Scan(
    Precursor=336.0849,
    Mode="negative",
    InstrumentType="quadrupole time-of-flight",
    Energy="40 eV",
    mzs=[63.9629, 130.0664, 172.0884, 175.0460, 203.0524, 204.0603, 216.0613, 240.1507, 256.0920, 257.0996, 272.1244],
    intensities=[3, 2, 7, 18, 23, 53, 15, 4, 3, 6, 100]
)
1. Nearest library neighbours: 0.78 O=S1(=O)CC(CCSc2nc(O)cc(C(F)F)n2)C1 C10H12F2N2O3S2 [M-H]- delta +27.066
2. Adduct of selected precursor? [M-H]-
3. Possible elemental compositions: C15H19N3O2S2 (+0.9 ppm), C9H21FNO9P (-4.8 ppm), C11H16F5NO5 (-8.0 ppm), C18H12F5N (+9.5 ppm); 83 CHNOPSFCl formulas within 10 ppm
4. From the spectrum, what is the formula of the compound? C15H19N3O2S2
5. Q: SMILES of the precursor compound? CCc1ccc(-c2nnc(SCC3(C)CS(=O)(=O)C3)[nH]2)cc1
6. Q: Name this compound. 3-({[5-(4-ethylphenyl)-4H-1,2,4-triazol-3-yl]sulfanyl}methyl)-3-methyl-1lambda6-thietane-1,1-dione
